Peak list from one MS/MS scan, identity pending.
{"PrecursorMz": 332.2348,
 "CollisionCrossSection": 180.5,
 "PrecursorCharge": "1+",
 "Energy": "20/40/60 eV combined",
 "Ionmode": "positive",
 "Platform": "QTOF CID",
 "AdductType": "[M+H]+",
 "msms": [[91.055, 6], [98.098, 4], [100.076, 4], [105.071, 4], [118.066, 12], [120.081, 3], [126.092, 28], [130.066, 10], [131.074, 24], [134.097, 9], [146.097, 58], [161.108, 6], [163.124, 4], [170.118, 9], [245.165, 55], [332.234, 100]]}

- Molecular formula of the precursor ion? C19H30N3O2+
- Which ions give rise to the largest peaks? 245.165 C15H21N2O+, 146.097 C10H12N+, 131.074 C9H9N+, 126.092 C7H12NO+, 118.066 C8H8N+
- What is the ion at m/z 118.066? C8H8N+
- Formula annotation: C19H29N3O2
- How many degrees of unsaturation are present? 7
- What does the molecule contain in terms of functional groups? amide; tertiary amine; aniline nitrogen; benzene ring; morpholine
- Which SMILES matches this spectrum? CN1CCN(C(=O)CCCCN2CCOCC2)Cc2ccccc21
